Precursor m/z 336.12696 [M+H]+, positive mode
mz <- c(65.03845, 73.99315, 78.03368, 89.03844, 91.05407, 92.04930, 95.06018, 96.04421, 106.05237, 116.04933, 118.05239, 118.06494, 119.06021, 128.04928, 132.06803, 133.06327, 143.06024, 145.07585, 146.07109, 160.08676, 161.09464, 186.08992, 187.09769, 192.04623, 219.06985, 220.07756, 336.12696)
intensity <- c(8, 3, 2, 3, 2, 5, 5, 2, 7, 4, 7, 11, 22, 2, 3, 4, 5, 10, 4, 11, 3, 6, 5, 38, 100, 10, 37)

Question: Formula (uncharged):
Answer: C18H17N5S
Question: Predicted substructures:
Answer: aniline nitrogen; nitrile; thioether; benzene ring
Question: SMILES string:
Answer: CCn1c(SCc2ccccc2C#N)nnc1-c1ccc(N)cc1
Question: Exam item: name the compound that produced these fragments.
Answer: 2-({[5-(4-aminophenyl)-4-ethyl-4H-1,2,4-triazol-3-yl]sulfanyl}methyl)benzonitrile
Question: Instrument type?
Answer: Orbitrap ID-X, MSn scans merged into one pseudo-MS2
Question: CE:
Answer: merged NCE 20/40/45/60
